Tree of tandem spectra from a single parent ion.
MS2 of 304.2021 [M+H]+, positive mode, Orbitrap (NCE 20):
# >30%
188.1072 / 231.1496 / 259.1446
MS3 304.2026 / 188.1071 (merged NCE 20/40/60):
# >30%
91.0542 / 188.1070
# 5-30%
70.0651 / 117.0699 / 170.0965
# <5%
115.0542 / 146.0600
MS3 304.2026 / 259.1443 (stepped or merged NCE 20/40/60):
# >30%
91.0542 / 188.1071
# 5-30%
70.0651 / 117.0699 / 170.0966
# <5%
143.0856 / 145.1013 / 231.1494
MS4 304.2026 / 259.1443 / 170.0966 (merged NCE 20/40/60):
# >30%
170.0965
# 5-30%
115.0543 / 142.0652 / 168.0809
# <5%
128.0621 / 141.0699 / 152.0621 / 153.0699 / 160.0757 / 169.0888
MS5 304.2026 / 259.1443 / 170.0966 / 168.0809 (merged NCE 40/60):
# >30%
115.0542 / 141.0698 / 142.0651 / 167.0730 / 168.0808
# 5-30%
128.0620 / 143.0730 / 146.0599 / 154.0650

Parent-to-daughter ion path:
C17H26N3O2+, minus C5H12N2O gives C12H14NO+
C17H26N3O2+, minus C2H7N gives C15H19N2O2+, minus C3H7NO2 gives C12H12N+, minus H2 gives C12H10N+
{"formula": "C17H25N3O2", "smiles": "CN(C)C(=O)C(C)NC(=O)N1CCCC1Cc1ccccc1"}
